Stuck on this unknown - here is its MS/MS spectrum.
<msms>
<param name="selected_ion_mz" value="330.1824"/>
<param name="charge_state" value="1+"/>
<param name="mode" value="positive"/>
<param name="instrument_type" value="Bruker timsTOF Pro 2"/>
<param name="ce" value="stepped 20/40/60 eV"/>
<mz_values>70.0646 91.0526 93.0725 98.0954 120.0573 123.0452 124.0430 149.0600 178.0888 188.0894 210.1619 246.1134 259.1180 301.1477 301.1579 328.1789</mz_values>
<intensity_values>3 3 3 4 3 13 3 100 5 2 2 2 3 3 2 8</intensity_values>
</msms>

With [M+H]+ as the ion type, we get M = 330.1824 - 1.0073 = 329.1751.
34 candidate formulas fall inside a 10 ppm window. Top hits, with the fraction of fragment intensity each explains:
C15H24FN3O4 +0.1 ppm, 88%
C18H23N3O3 +3.6 ppm, 89%
C15H27N3O3S -6.7 ppm, 88%
C12H24N7O2P +6.7 ppm, 88%
Tie-break: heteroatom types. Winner C18H23N3O3 (+3.6 ppm, RDBE 9); runner-up C15H24FN3O4 needs more element kinds.
Explaining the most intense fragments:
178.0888 C10H12NO2+, loss of C8H12N2O
149.0600 C9H9O2+, loss of C9H15N3O
123.0452 C7H7O2+, loss of C11H17N3O
93.0725 C7H9+, loss of C11H15N3O3
Substructures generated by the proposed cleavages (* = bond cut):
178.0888 *CNCc1ccc2c(c1)OCCO2
149.0600 *Cc1ccc2c(c1)OCCO2
Identified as Cn1cc(C2OCCC2CNCc2ccc3c(c2)OCCO3)cn1 (molecular formula C18H23N3O3).
Any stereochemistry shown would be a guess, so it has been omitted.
